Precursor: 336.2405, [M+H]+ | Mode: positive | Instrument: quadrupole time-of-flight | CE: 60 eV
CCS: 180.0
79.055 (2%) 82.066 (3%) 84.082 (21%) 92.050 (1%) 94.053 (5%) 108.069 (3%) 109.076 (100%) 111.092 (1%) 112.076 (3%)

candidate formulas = C16H34ClN3O2 (-2.2 ppm), C17H29N5O2 (+3.3 ppm), C16H33NO6 (+7.3 ppm); 10 CHNOPSFCl formulas within 10 ppm
formula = C17H29N5O2
fragments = 109.076 C6H9N2+, 94.053 C5H6N2+, 84.082 C5H10N+
smiles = CCc1cc(CNC(=O)C2CCCN(C(=O)NCC(C)C)C2)[nH]n1
name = N3-[(3-ethyl-1H-pyrazol-5-yl)methyl]-N1-(2-methylpropyl)piperidine-1,3-dicarboxamide
